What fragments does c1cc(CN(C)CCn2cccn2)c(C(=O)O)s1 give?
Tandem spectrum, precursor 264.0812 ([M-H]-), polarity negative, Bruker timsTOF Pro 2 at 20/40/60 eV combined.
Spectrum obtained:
66.0336:11[C4H4N-] 67.0293:18[C3H3N2-] 82.9951:99[C4H3S-] 93.0450:100[C5H5N2-] 126.0378:23[C6H8NS-]
